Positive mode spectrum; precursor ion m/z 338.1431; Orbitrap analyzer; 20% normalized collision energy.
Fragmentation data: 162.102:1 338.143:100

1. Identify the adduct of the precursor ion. [M+H]+
2. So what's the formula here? C18H19N5S
3. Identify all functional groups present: benzene ring; piperazine; pyrimidine
4. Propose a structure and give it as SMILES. c1ccc2c(N3CCN(c4ncnc5c4CCC5)CC3)nsc2c1
